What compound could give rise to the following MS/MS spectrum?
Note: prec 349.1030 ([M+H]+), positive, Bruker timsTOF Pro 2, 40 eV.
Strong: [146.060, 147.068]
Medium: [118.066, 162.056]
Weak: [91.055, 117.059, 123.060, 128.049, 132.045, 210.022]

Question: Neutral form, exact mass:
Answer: 348.0944
Question: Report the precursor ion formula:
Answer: C17H18FN2O3S+
Question: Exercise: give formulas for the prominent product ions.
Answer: 147.068 C9H9NO+; 146.060 C9H8NO+; 118.066 C8H8N+
Question: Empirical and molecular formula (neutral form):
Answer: C17H17FN2O3S
Question: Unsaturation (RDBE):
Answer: 10
Question: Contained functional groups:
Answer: lactam; sulfonamide; benzene ring; aryl fluoride
Question: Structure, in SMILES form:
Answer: CN1C(=O)Cc2cc(S(=O)(=O)NCCc3ccc(F)cc3)ccc21
